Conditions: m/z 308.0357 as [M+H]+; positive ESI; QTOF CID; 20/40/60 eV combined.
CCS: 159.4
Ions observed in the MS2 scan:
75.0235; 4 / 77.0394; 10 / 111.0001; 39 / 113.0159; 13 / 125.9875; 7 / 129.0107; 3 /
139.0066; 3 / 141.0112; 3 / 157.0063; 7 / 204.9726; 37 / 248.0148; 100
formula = C11H14ClNO5S
smiles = COc1ccc(Cl)cc1S(=O)(=O)N(C)CCC(=O)O
